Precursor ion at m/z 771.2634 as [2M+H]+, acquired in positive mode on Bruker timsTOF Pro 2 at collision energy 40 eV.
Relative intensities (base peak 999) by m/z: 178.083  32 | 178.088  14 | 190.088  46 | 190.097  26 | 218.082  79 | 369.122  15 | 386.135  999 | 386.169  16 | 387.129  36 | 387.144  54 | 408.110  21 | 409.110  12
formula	C19H19N3O6
fragments	386.135 C19H20N3O6+, 218.082 C12H12NO3+, 190.088 C11H12NO2+
smiles	O=C(COc1cccc(N2CCCC2=O)c1)Nc1cc([N+](=O)[O-])ccc1OC
name	N-(2-methoxy-5-nitrophenyl)-2-[3-(2-oxopyrrolidin-1-yl)phenoxy]acetamide
